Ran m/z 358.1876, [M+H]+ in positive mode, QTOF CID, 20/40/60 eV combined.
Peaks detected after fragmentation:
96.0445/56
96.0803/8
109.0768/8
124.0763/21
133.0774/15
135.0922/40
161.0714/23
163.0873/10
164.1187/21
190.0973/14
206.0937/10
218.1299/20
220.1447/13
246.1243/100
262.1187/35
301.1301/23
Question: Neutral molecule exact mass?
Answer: 357.1801
Question: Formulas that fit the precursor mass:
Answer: C18H23N5O3 (+0.7 ppm), C16H20FN9 (-6.3 ppm), C16H30F3NS2 (+8.8 ppm); 45 CHNOPSFCl formulas within 10 ppm
Question: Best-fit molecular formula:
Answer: C18H23N5O3
Question: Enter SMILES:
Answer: Cc1ncc(CNC(=O)C2CC(=O)N(C3CC3)C2c2cnn(C)c2C)o1
